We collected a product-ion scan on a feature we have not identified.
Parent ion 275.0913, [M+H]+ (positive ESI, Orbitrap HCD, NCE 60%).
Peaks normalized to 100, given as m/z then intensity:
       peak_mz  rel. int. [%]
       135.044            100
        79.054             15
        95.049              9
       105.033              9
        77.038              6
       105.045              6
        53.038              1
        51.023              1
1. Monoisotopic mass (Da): 274.0841
2. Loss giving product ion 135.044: C7H8O3
3. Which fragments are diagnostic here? 135.044 = methylenedioxybenzyl or methoxybenzoyl; 77.038 = phenyl
4. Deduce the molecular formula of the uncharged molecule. C15H14O5
5. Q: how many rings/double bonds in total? 9
6. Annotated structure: COc1cc(CCc2ccc3c(c2)OCO3)oc(=O)c1
7. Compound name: 6-[2-(1,3-benzodioxol-5-yl)ethyl]-4-methoxypyran-2-one
8. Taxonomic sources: Polygala sellowiana, Polygala sabulosa, Piper sanctum, among others
